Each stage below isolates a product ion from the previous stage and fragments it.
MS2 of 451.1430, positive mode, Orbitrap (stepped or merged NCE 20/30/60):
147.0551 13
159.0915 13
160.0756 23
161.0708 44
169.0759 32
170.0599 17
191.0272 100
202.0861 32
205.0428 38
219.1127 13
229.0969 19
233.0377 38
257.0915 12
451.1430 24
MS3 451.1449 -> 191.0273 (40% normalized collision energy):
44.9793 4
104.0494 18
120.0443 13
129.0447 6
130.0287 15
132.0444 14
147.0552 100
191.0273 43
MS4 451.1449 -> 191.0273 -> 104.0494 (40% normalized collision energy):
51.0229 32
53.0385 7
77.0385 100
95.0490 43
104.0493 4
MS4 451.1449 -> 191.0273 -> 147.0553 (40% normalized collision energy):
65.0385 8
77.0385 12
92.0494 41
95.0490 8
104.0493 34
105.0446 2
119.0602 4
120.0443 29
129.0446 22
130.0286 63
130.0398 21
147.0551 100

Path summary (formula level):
C23H23N4O4S+ -(C14H16N2O3)-> C9H7N2OS+ -(CS)-> C8H7N2O+
Note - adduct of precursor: [M+H]+. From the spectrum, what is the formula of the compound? C23H22N4O4S. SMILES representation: COC(=O)C(Cc1c[nH]c2ccccc12)NC(=O)CSCc1nc(=O)c2ccccc2[nH]1.
